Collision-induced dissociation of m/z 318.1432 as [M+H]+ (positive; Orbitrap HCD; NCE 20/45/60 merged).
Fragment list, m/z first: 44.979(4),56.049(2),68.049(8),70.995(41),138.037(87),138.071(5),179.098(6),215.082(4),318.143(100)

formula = C17H20FN3S
smiles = Fc1ccccc1N1CCN(Cc2csc(C3CC3)n2)CC1
